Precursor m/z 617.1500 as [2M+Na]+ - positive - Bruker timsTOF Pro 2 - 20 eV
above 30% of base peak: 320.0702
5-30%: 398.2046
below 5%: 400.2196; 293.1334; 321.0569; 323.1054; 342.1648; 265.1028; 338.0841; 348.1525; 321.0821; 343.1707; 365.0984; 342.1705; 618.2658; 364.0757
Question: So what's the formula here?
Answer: C17H12FNO3
Question: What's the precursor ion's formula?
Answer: C34H24F2N2NaO6+
